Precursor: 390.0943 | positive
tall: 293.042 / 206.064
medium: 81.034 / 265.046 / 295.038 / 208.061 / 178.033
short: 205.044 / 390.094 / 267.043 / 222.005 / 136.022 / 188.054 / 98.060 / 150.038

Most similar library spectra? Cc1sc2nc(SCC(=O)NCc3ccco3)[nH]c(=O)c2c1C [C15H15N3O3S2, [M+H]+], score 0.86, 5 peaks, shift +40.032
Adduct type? [M+H]+
Neutral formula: C18H19N3O3S2
Product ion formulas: 293.042 C13H13N2O2S2+, 265.046 C12H13N2OS2+, 81.034 C5H5O+
Elucidated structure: CC(Sc1nc2sc3c(c2c(=O)[nH]1)CCCC3)C(=O)NCc1ccco1
MS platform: Bruker timsTOF Pro 2
CE: 20/40/60 eV combined
Collision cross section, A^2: 194.2
